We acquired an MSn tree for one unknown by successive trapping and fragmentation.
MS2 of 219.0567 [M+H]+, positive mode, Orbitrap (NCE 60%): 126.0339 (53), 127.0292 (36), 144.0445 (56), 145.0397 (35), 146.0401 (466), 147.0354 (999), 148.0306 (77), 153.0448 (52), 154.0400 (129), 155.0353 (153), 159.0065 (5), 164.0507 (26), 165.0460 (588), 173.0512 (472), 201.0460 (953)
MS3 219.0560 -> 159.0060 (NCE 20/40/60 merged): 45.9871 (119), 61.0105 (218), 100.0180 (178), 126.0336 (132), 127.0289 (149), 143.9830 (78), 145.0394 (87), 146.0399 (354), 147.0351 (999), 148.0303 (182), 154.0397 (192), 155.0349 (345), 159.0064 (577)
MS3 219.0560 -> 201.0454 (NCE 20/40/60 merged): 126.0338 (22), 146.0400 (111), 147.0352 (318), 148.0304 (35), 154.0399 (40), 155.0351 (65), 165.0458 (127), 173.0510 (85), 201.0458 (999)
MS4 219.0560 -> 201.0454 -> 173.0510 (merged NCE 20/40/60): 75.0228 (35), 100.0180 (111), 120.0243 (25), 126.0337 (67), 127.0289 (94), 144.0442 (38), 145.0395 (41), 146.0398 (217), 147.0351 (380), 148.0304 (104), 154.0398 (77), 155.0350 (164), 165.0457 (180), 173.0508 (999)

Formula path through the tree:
C11H8FN2O2+ -(H2O)-> C11H6FN2O+ -(CO)-> C10H6FN2+
{"formula": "C11H7FN2O2", "smiles": "O=C(O)c1c(F)cccc1-c1ncccn1", "name": "2-fluoro-6-(pyrimidin-2-yl)benzoic acid"}
